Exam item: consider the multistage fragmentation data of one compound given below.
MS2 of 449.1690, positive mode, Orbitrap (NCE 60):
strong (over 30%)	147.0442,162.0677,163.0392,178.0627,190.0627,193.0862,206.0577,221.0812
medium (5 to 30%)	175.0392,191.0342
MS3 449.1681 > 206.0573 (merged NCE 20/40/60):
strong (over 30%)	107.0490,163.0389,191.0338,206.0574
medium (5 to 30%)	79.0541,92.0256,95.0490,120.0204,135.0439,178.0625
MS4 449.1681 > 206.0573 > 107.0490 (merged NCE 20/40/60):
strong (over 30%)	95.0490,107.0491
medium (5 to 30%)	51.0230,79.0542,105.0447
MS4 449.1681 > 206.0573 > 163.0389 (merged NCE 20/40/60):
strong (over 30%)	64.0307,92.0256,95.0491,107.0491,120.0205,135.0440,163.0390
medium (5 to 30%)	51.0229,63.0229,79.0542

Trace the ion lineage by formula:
C23H24F3N2O4+ -(C12H14F3N2)-> C11H10O4+ -(C4H3O3)-> C7H7O+
C23H24F3N2O4+ -(C12H14F3N2)-> C11H10O4+ -(C2H3O)-> C9H7O3+
Which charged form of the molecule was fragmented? [M+H]+
Elemental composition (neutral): C23H23F3N2O4
Q: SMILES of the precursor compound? COc1cc(C=CC(=O)NCCn2c(C(F)(F)F)cc3ccccc32)cc(OC)c1OC
So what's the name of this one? TG6-10-1
